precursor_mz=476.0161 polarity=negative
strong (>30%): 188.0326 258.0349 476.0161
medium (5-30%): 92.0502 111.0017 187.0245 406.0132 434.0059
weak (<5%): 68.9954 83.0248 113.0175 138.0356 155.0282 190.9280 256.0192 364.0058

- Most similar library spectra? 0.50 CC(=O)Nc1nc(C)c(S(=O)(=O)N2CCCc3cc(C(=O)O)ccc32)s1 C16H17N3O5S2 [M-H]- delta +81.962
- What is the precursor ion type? [M-H]-
- Possible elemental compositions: C10H14ClF5N5O7P (-1.2 ppm), C23H12NO9P (-3.3 ppm), C15H13F6N3O4S2 (-3.8 ppm), C14H14F2N7O4PS2 (-4.3 ppm); 213 CHNOPSFCl formulas within 5 ppm
- Anyone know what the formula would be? C15H13F6N3O4S2
- Identify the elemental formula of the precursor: C15H12F6N3O4S2-
- Top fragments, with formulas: 434.0059 C13H10F6N3O3S2-, 406.0132 C12H10F6N3O2S2-, 188.0326 C8H5F3NO-, 155.0282 C6H7N2OS-, 111.0017 C4H3N2S-, 92.0502 C6H6N-, 68.9954 CF3-
- Identify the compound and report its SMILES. CC(=O)Nc1nc(C)c(S(=O)(=O)Nc2ccc(C(O)(C(F)(F)F)C(F)(F)F)cc2)s1
- Instrument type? Orbitrap ID-X
- CE: stepped or merged NCE 20/30/60
